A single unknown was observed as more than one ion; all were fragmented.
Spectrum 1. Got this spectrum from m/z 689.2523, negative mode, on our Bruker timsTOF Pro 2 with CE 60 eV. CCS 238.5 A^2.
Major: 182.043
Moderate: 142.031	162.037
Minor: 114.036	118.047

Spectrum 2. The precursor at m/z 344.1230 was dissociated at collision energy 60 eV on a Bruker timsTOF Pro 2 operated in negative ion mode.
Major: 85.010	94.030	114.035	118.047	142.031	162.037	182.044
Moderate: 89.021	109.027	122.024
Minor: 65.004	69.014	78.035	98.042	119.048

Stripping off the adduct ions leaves 345.1298 from 689.2523 as [2M-H]-, 345.1303 from 344.1230 as [M-H]-.
Molecular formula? C15H18F3N3O3. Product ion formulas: from the [M-H]- precursor, 182.044 C6H7F3NO2-; 162.037 C6H6F2NO2-; 142.031 C6H5FNO2-; 118.047 C5H6F2N-; 94.030 C5H4NO-. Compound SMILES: Cc1cc(C)c(CNC(=O)N2CC(C(=O)O)C(C(F)(F)F)C2)cn1. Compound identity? (3S,4S)-1-{[(4,6-dimethylpyridin-3-yl)methyl]carbamoyl}-4-(trifluoromethyl)pyrrolidine-3-carboxylic acid.
